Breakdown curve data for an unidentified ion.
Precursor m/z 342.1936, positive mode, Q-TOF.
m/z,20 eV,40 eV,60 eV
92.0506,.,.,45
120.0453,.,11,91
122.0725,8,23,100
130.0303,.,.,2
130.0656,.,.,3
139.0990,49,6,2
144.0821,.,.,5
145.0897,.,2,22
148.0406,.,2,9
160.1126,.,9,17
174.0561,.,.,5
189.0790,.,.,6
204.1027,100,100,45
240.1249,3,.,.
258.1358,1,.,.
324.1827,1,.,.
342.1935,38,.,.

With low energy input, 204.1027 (C12H14NO2+) is the prominent product ion; with high energy input, 122.0725 (C6H8N3+) is.
Precursor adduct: [M+H]+. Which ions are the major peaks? 204.1027 C12H14NO2+; 160.1126 C11H14N+; 145.0897 C10H11N+; 139.0990 C6H11N4+; 122.0725 C6H8N3+; 120.0453 C7H6NO+; 92.0506 C6H6N+. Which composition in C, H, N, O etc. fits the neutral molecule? C18H23N5O2. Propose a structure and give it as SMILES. CC(C)(C)C(=O)Nc1ccccc1C(=O)NC1CCCn2ncnc21. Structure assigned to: 2-(2,2-dimethylpropanamido)-N-{5H,6H,7H,8H-[1,2,4]triazolo[1,5-a]pyridin-8-yl}benzamide.
